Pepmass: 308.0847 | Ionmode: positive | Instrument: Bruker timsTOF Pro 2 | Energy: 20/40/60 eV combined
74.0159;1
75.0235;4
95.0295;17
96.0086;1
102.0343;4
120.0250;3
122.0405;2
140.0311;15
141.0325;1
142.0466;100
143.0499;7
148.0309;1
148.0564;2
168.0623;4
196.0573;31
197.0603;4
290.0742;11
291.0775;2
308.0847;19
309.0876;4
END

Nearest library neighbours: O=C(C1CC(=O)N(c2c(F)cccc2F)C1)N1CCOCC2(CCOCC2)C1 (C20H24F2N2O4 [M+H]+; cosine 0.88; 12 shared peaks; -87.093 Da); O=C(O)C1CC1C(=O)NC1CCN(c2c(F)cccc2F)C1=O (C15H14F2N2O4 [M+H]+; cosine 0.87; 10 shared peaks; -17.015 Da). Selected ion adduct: [M+H]+. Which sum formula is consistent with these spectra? C14H11F2N3O3. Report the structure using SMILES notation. N1(c2c(F)cccc2F)CCC(NC(=O)c2ccon2)C1=O.
